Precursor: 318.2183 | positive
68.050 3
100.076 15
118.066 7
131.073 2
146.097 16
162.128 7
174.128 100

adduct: [M+H]+
candidate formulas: C18H27N3O2 (+2.2 ppm), C16H32NO3P (-3.0 ppm), C17H32ClNO2 (-3.6 ppm), C13H25F2N7 (-9.2 ppm); 13 CHNOPSFCl formulas within 10 ppm
formula: C18H27N3O2
groups: amide, methoxy, secondary amine, aniline nitrogen, benzene ring, piperidine, pyrrolidine
smiles: COC1CNC(C(=O)NCc2ccccc2N2CCCCC2)C1
instrument: Bruker timsTOF Pro 2
collision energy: 40 eV
ccs: 179.0
